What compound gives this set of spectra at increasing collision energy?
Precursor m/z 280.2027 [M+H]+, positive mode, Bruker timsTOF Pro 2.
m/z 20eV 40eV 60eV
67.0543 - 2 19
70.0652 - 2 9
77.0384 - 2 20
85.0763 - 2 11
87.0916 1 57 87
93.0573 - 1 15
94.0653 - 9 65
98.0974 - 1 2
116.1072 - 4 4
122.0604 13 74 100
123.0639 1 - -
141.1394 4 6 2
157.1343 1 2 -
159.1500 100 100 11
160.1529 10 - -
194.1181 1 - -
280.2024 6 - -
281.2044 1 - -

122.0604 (C7H8NO+) becomes the base peak at high energy, while 159.1500 (C8H19N2O+) holds that role at low energy.
- List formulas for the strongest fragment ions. 159.1500 C8H19N2O+; 122.0604 C7H8NO+; 94.0653 C6H8N+; 93.0573 C6H7N+; 87.0916 C4H11N2+; 85.0763 C4H9N2+; 77.0384 C6H5+; 67.0543 C5H7+
- Formula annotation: C15H25N3O2
- Structure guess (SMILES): CCC(CO)N1CCN(C(=O)c2[nH]c(C)cc2C)CC1
- Name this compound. 2-[4-(3,5-dimethyl-1H-pyrrole-2-carbonyl)piperazin-1-yl]butan-1-ol
